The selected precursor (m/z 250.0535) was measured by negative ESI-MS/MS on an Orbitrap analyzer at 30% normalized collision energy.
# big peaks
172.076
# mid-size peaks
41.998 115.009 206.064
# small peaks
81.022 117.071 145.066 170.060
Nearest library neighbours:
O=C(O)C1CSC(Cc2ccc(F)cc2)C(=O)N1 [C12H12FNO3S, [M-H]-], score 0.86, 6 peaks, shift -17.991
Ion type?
[M-H]-
Give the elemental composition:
C12H13NO3S
What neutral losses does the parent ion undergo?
CO2 (carbon dioxide) to 206.064
In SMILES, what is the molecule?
O=C(O)C1CSC(Cc2ccccc2)C(=O)N1
